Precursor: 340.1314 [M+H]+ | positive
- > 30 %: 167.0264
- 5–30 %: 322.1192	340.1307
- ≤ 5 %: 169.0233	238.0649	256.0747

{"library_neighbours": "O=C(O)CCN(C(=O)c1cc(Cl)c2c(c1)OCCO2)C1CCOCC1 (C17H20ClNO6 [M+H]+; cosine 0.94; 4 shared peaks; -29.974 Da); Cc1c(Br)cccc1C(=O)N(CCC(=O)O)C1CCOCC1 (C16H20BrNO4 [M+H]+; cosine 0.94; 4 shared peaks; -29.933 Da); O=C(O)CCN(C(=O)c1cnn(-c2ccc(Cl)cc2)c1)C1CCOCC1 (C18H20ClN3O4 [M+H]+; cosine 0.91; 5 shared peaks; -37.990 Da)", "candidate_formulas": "C17H22ClNO4 (+1.1 ppm), C21H16F3N (+1.9 ppm), C23H17NO2 (-5.3 ppm), C10H18F5N3O4 (+7.0 ppm), C18H20F3NS (-8.1 ppm); 59 CHNOPSFCl formulas within 10 ppm", "formula": "C17H22ClNO4", "fragments": "322.1192 C17H21ClNO3+, 167.0264 C9H8ClO+", "neutral_losses": "H2O (water) to 322.1192", "groups": "carboxylic acid, amide, benzene ring, aryl chloride", "smiles": "c1c(C)c(C)cc(C(=O)N(CCC(=O)O)C2CCOCC2)c1Cl", "instrument": "Bruker timsTOF Pro 2", "collision_energy": "20 eV", "ccs": "250.5"}
